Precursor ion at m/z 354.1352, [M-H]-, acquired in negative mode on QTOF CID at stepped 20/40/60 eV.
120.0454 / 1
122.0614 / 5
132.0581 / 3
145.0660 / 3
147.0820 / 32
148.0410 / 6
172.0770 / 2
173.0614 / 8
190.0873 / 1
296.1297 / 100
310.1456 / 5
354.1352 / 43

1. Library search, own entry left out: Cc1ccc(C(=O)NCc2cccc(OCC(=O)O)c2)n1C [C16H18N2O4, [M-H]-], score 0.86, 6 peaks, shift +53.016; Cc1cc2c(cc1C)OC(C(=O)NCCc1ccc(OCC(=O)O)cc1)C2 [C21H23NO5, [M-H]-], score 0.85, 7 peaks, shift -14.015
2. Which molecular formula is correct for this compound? C20H21NO5
3. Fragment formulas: 296.1297 C18H18NO3-, 173.0614 C11H9O2-, 147.0820 C10H11O-
4. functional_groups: carboxylic acid, amide, benzene ring
5. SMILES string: O=C(O)COc1cccc(CNC(=O)CC2CCOc3ccccc32)c1
6. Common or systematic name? 2-(3-{[2-(3,4-dihydro-2H-1-benzopyran-4-yl)acetamido]methyl}phenoxy)acetic acid
